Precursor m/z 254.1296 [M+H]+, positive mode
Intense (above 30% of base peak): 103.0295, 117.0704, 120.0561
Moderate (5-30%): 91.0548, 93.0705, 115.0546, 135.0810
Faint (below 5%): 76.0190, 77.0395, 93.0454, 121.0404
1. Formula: C15H15N3O
2. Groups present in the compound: alcohol; nitrile; benzene ring; pyridine
3. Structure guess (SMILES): CC(CO)(Nc1ccc(C#N)cn1)c1ccccc1
4. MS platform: Bruker timsTOF Pro 2
5. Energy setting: 40 eV
6. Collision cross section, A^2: 160.8
